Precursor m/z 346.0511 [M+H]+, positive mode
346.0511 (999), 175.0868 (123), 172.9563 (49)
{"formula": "C17H13Cl2N3O", "groups": "amide, benzene ring, pyridine, aryl chloride", "smiles": "Cc1cc(C)c2ccc(NC(=O)c3ccc(Cl)cc3Cl)nc2n1", "instrument": "Orbitrap ID-X", "collision_energy": "NCE 20%"}
